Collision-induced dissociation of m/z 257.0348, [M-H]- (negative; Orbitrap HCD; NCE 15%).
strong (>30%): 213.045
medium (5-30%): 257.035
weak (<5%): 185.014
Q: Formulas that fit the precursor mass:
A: C6H12F2N4OS2 (+0.1 ppm), C8H16ClO5P (-1.2 ppm), C9H16Cl2O4 (-1.9 ppm), C8H7F5N2O2 (-2.7 ppm), C8H8ClFN6O (-4.4 ppm); 19 CHNOPSFCl formulas within 5 ppm
Q: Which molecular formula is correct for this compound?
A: C8H7F5N2O2
Q: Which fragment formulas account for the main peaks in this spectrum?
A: 213.045 C7H6F5N2-
Q: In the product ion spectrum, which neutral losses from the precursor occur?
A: CO2 (carbon dioxide) to 213.045
Q: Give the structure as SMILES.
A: n1c(C(F)(F)F)c(C(=O)O)c(C(F)F)n1CC
